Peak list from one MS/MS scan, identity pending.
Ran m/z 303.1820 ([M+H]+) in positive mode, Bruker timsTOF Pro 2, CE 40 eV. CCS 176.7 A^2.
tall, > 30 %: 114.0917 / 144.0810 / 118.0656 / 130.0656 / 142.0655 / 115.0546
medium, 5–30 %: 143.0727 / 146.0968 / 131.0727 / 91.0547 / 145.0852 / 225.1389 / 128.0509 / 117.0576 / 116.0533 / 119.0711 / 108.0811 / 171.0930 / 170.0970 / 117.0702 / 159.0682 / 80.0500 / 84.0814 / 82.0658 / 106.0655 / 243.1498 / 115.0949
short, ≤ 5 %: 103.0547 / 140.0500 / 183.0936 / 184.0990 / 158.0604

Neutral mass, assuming [M+H]+: 303.1820 - 1.0073 = 302.1747 Da.
10 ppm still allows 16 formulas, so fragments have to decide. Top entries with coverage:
C16H22N4O2 +1.5 ppm, 85%
C13H23FN4O3 -2.3 ppm, 43%
C9H19FN10O +6.6 ppm, 77%
C14H21F3N4 +9.6 ppm, 32%
Best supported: C16H22N4O2, mass error +1.5 ppm, RDBE 8.
Diagnostic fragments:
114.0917 C6H12NO+, loss of C10H11N3O
103.0547 C8H7+, loss of C8H16N4O2
91.0547 C7H7+, loss of C9H16N4O2; benzyl/tropylium
84.0814 C5H10N+, loss of C11H13N3O2; tetrahydropyridinium (piperidine type)
82.0658 C5H8N+, loss of C11H15N3O2
80.0500 C5H6N+, loss of C11H17N3O2
Structural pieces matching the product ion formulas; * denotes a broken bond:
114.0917 *CN1CCC(O)CC1
91.0547 *Cc1ccccc1*
84.0814 *C1CCN(*)CC1
82.0658 *C1CCN(*)CC1
The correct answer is 1-({1-[2-(methoxymethyl)phenyl]-1H-1,2,3-triazol-4-yl}methyl)piperidin-4-ol, C16H22N4O2, SMILES COCc1ccccc1-n1cc(CN2CCC(O)CC2)nn1.
